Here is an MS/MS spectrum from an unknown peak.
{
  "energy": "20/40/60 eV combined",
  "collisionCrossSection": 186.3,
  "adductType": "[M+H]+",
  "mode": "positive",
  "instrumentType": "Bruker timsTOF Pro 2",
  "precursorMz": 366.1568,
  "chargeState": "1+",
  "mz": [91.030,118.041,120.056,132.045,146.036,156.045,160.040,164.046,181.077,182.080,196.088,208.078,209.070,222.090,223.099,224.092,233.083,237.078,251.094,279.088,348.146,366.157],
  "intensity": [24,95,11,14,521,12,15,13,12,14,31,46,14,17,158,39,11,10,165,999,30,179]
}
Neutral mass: 365.1488. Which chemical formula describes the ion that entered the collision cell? C19H20N5O3+. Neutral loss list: C4H9NO (morpholine) to 279.088. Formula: C19H19N5O3. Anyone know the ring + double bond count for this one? 13. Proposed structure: Cc1ccc(NC(=O)c2cn3cccnc3n2)cc1C(=O)N1CCOCC1.
